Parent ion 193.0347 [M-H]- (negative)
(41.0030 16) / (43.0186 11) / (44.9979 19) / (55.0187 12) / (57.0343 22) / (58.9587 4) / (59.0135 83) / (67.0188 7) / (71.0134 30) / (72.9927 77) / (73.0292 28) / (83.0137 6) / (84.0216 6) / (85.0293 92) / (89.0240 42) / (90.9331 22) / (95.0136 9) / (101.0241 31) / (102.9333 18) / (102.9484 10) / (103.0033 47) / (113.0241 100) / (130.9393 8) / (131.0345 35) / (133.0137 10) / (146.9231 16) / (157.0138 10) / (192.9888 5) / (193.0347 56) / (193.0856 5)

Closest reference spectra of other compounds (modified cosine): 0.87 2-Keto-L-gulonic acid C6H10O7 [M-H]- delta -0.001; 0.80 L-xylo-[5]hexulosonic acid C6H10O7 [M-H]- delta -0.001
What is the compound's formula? C6H10O7
Major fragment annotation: 131.0345 C5H7O4-, 113.0241 C5H5O3-, 103.0033 C3H3O4-, 101.0241 C4H5O3-, 89.0240 C3H5O3-, 85.0293 C4H5O2-, 72.9927 C2HO3-, 59.0135 C2H3O2-
Natural-product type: Carbohydrates / Saccharides
Top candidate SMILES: O=C(O)C1OC(O)C(O)C(O)C1O
Substance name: D-GlcA
Instrument: Orbitrap ID-X, MSn scans merged into one pseudo-MS2
Which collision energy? merged NCE 15/20/40/60
